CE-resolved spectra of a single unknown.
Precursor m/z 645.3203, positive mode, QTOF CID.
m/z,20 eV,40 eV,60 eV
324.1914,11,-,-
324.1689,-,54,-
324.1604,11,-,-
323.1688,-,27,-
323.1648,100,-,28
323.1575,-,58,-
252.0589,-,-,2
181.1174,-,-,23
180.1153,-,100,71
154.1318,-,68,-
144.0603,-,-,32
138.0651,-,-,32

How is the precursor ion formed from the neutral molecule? [2M+H]+
Can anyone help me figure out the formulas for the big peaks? 323.1648 C14H23N6OS+; 144.0603 C5H10N3S+; 138.0651 C6H8N3O+
Assigned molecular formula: C14H22N6OS
Canonical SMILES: Cc1nn(C(C)C)c(C)c1NC(=O)Nc1nnc(C(C)C)s1
